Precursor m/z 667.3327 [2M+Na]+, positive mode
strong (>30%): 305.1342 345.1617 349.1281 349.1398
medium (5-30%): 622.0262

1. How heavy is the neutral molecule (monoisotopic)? 322.1715
2. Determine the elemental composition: C17H26N2O2S
3. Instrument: Bruker timsTOF Pro 2
4. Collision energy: 40 eV
5. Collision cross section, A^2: 250.6
